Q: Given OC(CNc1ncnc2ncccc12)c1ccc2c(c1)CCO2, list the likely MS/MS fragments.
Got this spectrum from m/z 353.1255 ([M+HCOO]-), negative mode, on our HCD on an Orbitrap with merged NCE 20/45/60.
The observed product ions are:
Big peaks (over 30%): 159.0671 [C8H7N4-],307.1198 [C17H15N4O2-]
Mid-size peaks (5 to 30%): 132.0564 [C7H6N3-]
